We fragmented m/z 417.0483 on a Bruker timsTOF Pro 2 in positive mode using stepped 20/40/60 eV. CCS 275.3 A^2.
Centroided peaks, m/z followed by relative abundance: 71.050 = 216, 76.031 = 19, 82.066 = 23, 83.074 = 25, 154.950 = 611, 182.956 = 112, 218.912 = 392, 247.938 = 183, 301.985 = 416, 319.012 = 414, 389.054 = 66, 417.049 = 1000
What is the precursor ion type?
[M+H]+
Which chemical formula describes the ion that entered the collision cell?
C16H22BrN2O4S+
Which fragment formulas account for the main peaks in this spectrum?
319.012 C11H16BrN2O2S+; 301.985 C11H13BrNO2S+; 218.912 C6H4BrO2S+; 154.950 C6H4Br+; 71.050 C4H7O+
Seeing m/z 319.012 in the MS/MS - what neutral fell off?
C5H6O2
Elemental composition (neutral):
C16H21BrN2O4S
Unsaturation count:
7
Which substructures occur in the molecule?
amide, sulfonamide, benzene ring, piperidine, aryl bromide
Inferred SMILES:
O=C(NC1CCCN(S(=O)(=O)c2ccc(Br)cc2)C1)C1CCCO1
Substance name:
N-[1-(4-bromobenzenesulfonyl)piperidin-3-yl]oxolane-2-carboxamide
